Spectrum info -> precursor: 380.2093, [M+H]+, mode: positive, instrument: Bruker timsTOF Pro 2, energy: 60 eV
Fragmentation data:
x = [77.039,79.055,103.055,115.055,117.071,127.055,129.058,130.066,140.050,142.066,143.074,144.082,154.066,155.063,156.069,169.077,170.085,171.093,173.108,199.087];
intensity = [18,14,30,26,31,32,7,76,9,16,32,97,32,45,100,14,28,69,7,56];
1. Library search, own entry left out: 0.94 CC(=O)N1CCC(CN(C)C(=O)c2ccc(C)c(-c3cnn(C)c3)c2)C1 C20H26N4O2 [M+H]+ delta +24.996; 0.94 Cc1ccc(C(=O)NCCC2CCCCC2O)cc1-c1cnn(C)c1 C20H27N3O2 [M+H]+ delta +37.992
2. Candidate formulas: C16H28F3N5S (+0.7 ppm), C13H29F4N5OS (-2.3 ppm), C21H25N5O2 (+3.2 ppm), C26H25N3 (-7.4 ppm); 41 CHNOPSFCl formulas within 10 ppm
3. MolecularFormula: C21H25N5O2
4. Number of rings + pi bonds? 12
5. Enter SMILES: Cc1ccc(C(=O)NC2CC(Cn3cccn3)CC2O)cc1-c1cnn(C)c1
